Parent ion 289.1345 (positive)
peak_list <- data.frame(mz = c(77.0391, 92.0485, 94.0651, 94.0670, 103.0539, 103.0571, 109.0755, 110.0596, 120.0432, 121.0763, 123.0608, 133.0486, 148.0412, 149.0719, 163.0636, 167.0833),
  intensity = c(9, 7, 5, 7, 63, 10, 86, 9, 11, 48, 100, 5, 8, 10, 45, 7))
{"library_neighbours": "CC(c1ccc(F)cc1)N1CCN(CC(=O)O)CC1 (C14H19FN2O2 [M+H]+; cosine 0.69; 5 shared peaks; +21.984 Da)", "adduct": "[M+H]+", "formula": "C16H17FN2O2", "precursor_ion": "C16H18FN2O2+", "groups": "amide, alcohol, aniline nitrogen, benzene ring, aryl fluoride", "smiles": "CC(Nc1cccc(NC(=O)CO)c1)c1cccc(F)c1", "name": "N-(3-{[1-(3-fluorophenyl)ethyl]amino}phenyl)-2-hydroxyacetamide", "instrument": "Bruker timsTOF Pro 2", "collision_energy": "40 eV", "ccs": "169.2"}
